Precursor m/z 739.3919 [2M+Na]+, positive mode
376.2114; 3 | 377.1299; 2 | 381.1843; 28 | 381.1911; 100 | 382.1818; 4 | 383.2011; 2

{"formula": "C19H26N4O3", "instrument": "Bruker timsTOF Pro 2", "collision_energy": "20 eV", "ccs": "270.8"}
